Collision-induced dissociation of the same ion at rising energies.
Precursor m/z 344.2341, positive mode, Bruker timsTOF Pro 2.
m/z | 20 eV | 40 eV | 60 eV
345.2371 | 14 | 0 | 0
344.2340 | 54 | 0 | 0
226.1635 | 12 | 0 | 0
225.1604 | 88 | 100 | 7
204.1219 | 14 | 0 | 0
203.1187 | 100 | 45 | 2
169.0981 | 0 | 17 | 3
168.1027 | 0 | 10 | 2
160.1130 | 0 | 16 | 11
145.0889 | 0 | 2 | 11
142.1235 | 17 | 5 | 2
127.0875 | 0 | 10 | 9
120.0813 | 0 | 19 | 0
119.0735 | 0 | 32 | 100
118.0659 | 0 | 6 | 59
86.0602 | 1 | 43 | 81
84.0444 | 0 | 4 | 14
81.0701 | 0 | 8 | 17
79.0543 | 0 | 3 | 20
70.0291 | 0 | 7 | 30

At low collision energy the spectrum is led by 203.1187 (C12H15N2O+); at high energy, 119.0735 (C8H9N+) takes over.
1. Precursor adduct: [M+H]+
2. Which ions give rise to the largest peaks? 225.1604 C12H21N2O2+, 203.1187 C12H15N2O+, 169.0981 C8H13N2O2+, 168.1027 C9H14NO2+, 160.1130 C11H14N+, 145.0889 C10H11N+, 142.1235 C8H16NO+, 127.0875 C6H11N2O+
3. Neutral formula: C20H29N3O2
4. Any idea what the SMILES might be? C(C1CC1)C1COCCN1C(=O)NCC(C)N1CCc2ccccc21
